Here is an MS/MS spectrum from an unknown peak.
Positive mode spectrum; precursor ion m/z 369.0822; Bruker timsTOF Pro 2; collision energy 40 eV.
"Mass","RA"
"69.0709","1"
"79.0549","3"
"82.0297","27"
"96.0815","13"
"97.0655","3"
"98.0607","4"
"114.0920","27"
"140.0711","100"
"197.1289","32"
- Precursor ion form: [M+H]+
- exact_mass_neutral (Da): 368.0736
- Looking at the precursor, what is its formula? C16H22BrN2O3+
- Fragment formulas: 197.1289 C10H17N2O2+, 140.0711 C7H10NO2+, 114.0920 C6H12NO+, 98.0607 C5H8NO+, 96.0815 C6H10N+, 82.0297 C4H4NO+, 79.0549 C6H7+
- Fragment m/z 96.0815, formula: C6H10N+
- Anyone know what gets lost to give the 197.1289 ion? C6H5BrO
- Determine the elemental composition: C16H21BrN2O3
- Hydrogen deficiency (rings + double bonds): 7
- Detected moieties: urea; benzene ring; morpholine; aryl bromide
- What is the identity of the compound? N-[2-(2-bromophenoxy)propyl]-8-oxa-3-azabicyclo[3.2.1]octane-3-carboxamide
- Predicted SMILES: CC(CNC(=O)N1CC2CCC(C1)O2)Oc1ccccc1Br
